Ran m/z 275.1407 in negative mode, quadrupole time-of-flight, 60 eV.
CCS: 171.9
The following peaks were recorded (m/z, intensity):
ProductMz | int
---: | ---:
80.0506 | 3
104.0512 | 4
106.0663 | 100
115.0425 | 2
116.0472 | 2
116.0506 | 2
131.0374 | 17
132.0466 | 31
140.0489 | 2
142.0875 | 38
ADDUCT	[M-H]-
FORMULA	C15H20N2O3
RDBE	7
SMILES	Cc1ccncc1CC(=O)N1CCC(C)(C(=O)O)CC1
